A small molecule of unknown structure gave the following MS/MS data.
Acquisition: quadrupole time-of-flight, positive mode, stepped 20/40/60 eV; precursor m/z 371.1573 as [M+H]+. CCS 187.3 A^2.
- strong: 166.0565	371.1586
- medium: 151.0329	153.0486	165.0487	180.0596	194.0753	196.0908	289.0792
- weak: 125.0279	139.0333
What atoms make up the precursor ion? C16H27N4O2S2+
Molecular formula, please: C16H26N4O2S2
Note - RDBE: 6
Which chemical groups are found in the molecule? sulfonamide; imidazole; thiazole
Name: [cyclohexyl(methyl)sulfamoyl]({2,6-dimethylimidazo[2,1-b][1,3]thiazol-5-yl}methyl)methylamine
Any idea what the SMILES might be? Cc1cn2c(CN(C)S(=O)(=O)N(C)C3CCCCC3)c(C)nc2s1
